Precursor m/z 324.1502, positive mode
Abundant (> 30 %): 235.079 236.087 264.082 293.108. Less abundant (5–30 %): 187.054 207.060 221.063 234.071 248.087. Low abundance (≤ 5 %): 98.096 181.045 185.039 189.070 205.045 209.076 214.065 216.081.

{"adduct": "[M+H]+", "neutral_mass": "323.1434", "formula": "C19H18FN3O", "precursor_ion": "C19H19FN3O+", "fragments": "293.108 C18H14FN2O+; 236.087 C16H11FN+; 235.079 C16H10FN+", "class": "Organoheterocyclic compounds > Indoles and derivatives > Indoles", "smiles": "CNCc1ccc(-c2[nH]c3cc(F)cc4c3c2CCNC4=O)cc1", "name": "Rucaparib", "instrument": "Orbitrap ID-X, MSn scans merged into one pseudo-MS2", "collision_energy": "NCE 15/20/30/40/60 merged"}
